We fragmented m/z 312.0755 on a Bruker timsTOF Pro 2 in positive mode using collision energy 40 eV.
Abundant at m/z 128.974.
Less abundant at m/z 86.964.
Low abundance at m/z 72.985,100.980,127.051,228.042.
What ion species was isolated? [M+H]+
neutral_monoisotopic_mass: 311.0673
Which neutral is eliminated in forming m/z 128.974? C8H13N3O2
Best-fit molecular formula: C13H14ClN3O4
How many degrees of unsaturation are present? 8
Structural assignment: Cc1nnc(C2CN(C(=O)c3ccoc3Cl)CC(C)O2)o1
